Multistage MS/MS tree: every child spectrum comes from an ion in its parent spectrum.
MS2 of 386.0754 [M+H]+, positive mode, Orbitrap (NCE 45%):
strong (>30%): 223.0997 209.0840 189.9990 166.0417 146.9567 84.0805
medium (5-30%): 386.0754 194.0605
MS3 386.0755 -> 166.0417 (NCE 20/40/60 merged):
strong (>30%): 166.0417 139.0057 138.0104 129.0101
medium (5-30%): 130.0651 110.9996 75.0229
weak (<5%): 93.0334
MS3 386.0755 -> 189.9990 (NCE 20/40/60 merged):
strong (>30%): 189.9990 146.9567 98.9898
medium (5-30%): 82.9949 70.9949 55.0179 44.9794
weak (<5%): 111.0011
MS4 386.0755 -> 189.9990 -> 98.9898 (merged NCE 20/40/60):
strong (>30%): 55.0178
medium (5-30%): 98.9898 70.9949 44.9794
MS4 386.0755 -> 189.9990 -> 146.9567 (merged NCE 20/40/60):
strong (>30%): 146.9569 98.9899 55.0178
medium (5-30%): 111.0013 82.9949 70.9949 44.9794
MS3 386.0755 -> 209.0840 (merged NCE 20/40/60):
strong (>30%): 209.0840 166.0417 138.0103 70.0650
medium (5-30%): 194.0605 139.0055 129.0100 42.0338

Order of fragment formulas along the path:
C16H21ClN3O2S2+ -(C7H12N2O2S2)-> C9H9ClN+
C16H21ClN3O2S2+ -(C10H13ClN2)-> C6H8NO2S2+ -(C2H5N)-> C4H3O2S2+
C16H21ClN3O2S2+ -(C5H7NO2S2)-> C11H14ClN2+
Neutral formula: C16H20ClN3O2S2. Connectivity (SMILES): O=S(=O)(NCCN1CCN(c2ccc(Cl)cc2)CC1)c1cccs1.
